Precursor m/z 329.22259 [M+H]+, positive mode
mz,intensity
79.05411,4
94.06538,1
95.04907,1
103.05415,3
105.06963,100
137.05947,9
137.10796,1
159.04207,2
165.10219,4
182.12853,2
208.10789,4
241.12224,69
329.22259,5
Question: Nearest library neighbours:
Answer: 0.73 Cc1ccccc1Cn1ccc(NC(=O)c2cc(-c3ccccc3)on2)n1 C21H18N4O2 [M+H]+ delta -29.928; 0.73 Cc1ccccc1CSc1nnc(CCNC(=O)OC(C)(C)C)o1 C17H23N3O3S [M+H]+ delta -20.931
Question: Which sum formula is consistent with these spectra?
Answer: C20H28N2O2
Question: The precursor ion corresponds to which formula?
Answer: C20H29N2O2+
Question: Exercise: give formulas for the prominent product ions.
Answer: 241.12224 C16H17O2+, 137.05947 C8H9O2+, 105.06963 C8H9+, 79.05411 C6H7+
Question: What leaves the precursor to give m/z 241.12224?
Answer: C4H12N2
Question: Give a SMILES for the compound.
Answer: COc1cc(CNCCN(C)C)ccc1OCCc1ccccc1
Question: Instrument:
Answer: Orbitrap ID-X
Question: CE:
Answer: merged NCE 15/20/60
